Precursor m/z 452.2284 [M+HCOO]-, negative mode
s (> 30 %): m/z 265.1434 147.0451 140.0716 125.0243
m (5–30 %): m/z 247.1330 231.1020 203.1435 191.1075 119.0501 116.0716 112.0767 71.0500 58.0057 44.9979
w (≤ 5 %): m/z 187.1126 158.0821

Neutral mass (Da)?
407.2308
What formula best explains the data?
C22H33NO6
Determine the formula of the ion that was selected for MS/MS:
C23H34NO8-
Which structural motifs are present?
ester; lactone; amide; alcohol
Structure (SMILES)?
CC(=O)NC(C(=O)OC1CCC(C)(C)C2CC=C3C(=O)OCC3(O)C12C)C(C)C
Can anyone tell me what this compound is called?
Berkedrimane B
Organisms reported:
Penicillium solitum
MS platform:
Orbitrap ID-X
Which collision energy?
NCE 60%
